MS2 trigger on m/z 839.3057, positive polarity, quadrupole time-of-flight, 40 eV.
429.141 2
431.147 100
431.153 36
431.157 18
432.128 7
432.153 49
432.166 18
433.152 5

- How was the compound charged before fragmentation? [2M+Na]+
- Which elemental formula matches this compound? C22H21FN4O3
